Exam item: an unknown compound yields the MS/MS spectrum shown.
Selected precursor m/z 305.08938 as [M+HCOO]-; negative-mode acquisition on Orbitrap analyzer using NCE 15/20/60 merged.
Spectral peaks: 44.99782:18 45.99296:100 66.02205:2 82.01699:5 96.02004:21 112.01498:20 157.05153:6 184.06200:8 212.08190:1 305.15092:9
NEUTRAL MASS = 260.0909
FRAGMENTS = 112.01498 C3H2N3O2-, 96.02004 C3H2N3O-, 45.99296 NO2-
FORMULA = C12H12N4O3
CLASS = Organic nitro compounds
GROUPS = amide; nitro; benzene ring; imidazole
SMILES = c1([N+](=O)[O-])nccn1CC(=O)NCc1ccccc1
NAME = Benznidazole
